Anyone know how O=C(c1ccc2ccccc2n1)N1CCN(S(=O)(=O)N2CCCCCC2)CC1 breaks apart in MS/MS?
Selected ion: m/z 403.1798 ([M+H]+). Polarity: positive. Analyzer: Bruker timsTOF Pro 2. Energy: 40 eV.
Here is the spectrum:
98.097 5 C6H12N+
128.050 100 C9H6N+
156.045 14 C10H6NO+
162.059 4 C6H12NO2S+
173.072 5 C10H9N2O+
185.072 2 C11H9N2O+
199.087 2 C12H11N2O+
224.119 4 C14H14N3+
240.113 8 C14H14N3O+
403.179 13 C20H27N4O3S+
Collision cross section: 191.2
